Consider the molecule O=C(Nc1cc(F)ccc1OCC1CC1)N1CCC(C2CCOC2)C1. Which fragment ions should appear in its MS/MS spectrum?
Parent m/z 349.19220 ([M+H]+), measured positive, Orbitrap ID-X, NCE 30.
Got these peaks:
30-100%: m/z 186.11252 / 168.10200 / 142.12262 / 140.10696 / 55.05421
5-30%: m/z 295.14560 / 196.16959 / 150.09131 / 138.09142 / 123.08037 / 98.05997 / 95.08545
0-5%: m/z 122.09639 / 107.08550 / 105.06979 / 97.06473 / 81.06980 / 79.05418 / 70.06504 / 68.04943
